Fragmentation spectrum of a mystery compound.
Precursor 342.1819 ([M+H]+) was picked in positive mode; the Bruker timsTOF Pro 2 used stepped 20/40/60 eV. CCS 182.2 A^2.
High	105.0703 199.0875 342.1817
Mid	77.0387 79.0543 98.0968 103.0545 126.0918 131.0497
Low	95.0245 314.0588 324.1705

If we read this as [M+H]+, the neutral should be 342.1819 - 1.0073 = 341.1746 Da.
10 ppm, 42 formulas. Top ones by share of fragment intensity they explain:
C19H23N3O3 +2.0 ppm, 99%
C14H24ClN7O +4.5 ppm, 68%
C13H24N7O2P +5.0 ppm, 68%
C19H23N3O3 was retained as the molecular formula: +2.0 ppm, RDBE 10, best fragment agreement.
Taking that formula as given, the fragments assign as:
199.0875 C12H11N2O+, loss of C7H13NO2
126.0918 C7H12NO+, loss of C12H12N2O2
105.0703 C8H9+, loss of C11H15N3O3
103.0545 C8H7+, loss of C11H17N3O3
98.0968 C6H12N+, loss of C13H12N2O3
95.0245 C4H3N2O+, loss of C15H21NO2
79.0543 C6H7+, loss of C13H17N3O3
77.0387 C6H5+, loss of C13H19N3O3; phenyl
Fragment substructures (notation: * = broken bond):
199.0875 *C(=O)c1ccn(CCc2ccccc2)n1
105.0703 *CCc1ccccc1
103.0545 *CCc1ccccc1
98.0968 *C1CCC(C)N(*)C1
Identified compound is 6-methyl-1-[1-(2-phenylethyl)-1H-pyrazole-3-carbonyl]piperidine-3-carboxylic acid; C19H23N3O3; CC1CCC(C(=O)O)CN1C(=O)c1ccn(CCc2ccccc2)n1
